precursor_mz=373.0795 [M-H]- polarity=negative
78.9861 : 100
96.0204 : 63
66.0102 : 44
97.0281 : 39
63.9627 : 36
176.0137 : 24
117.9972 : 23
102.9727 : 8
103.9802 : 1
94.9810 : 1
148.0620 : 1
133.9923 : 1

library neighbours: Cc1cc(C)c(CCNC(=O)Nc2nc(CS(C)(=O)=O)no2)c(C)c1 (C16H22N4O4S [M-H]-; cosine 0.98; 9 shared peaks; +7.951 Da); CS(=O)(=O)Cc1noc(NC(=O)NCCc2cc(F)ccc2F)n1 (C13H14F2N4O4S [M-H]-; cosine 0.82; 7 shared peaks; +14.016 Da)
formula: C14H16F2N4O4S
precursor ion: C14H15F2N4O4S-
smiles: c1(F)ccc(C(C)CNC(=O)Nc2nc(CS(C)(=O)=O)no2)c(F)c1
name: 1-[2-(2,4-difluorophenyl)propyl]-3-[3-(methanesulfonylmethyl)-1,2,4-oxadiazol-5-yl]urea
instrument: Bruker timsTOF Pro 2
collision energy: 60 eV
ccs: 182.2
